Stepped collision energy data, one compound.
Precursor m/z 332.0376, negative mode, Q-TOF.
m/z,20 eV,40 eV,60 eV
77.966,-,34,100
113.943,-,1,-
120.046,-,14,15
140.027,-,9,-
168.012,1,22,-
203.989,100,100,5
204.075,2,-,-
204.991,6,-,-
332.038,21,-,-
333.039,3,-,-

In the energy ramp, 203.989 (C7H7ClNO2S-) starts as the base peak and 77.966 (NO2S-) ends as it.
adduct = [M-H]-
fragments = 203.989 C7H7ClNO2S-; 168.012 C7H6NO2S-; 77.966 NO2S-
formula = C13H16ClNO5S
smiles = Cc1cccc(Cl)c1S(=O)(=O)NC1(CC(=O)O)CCOC1
name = 2-[3-(2-chloro-6-methylbenzenesulfonamido)oxolan-3-yl]acetic acid
